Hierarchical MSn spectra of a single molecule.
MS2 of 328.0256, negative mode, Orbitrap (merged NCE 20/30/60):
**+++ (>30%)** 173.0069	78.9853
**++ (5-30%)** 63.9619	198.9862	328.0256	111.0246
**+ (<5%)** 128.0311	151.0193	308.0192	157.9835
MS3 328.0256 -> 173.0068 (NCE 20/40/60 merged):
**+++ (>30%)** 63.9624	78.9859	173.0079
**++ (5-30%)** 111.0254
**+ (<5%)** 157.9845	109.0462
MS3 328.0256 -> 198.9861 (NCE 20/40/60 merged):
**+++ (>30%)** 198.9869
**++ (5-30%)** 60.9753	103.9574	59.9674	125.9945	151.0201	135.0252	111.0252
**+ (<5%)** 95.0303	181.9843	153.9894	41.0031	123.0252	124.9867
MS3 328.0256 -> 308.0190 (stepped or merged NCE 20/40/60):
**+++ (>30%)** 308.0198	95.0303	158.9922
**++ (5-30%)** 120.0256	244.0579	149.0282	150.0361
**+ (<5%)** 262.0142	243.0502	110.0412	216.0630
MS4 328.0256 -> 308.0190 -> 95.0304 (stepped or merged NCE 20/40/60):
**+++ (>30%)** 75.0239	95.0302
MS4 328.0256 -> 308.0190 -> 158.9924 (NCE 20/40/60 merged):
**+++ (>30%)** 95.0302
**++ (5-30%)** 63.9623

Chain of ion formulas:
C14H9F3NO3S- -(FH)-> C14H8F2NO3S- -(C8H4FNO3S)-> C6H4F-
C14H9F3NO3S- -(FH)-> C14H8F2NO3S- -(C8H4FNO)-> C6H4FO2S-
- Which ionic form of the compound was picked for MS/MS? [M-H]-
- Formula: C14H10F3NO3S
- Predicted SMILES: O=C(CS(=O)(=O)c1ccc(F)cc1)Nc1ccc(F)cc1F
